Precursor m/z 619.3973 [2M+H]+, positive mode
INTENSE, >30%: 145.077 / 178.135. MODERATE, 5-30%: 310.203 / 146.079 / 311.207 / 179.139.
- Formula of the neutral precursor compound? C18H23N5
- What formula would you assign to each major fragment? 310.203 C18H24N5+, 178.135 C10H16N3+, 145.077 C9H9N2+
- Tentative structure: Cc1ccn2c(CNCC3CCCn4cc(C)nc43)cnc2c1
- Instrument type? Bruker timsTOF Pro 2
- CE: stepped 20/40/60 eV
- Collision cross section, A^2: 240.6
